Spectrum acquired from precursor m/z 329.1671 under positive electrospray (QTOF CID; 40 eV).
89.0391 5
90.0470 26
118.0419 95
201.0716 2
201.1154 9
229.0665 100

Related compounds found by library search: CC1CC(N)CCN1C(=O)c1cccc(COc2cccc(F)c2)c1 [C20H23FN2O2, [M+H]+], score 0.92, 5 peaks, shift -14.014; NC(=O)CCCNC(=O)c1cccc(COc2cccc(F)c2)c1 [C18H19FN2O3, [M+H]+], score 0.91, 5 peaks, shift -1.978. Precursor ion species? [M+H]+. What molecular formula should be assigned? C19H21FN2O2. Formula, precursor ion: C19H22FN2O2+. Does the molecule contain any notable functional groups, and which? amide; primary amine; benzene ring; piperidine; aryl fluoride. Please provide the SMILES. NC1CCCN(C(=O)c2cccc(COc3cccc(F)c3)c2)C1.
